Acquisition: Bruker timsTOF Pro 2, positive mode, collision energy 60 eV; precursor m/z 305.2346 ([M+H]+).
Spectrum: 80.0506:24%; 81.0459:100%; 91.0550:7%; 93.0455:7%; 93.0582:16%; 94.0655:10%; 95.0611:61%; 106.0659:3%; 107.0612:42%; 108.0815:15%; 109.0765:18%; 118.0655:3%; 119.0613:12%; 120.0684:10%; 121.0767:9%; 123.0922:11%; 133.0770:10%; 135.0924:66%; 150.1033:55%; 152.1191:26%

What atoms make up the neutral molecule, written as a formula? C17H28N4O. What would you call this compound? N-[(2-methylcyclohexyl)methyl]-4-(1H-pyrazol-5-yl)piperidine-1-carboxamide. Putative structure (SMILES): CC1CCCCC1CNC(=O)N1CCC(c2ccn[nH]2)CC1.
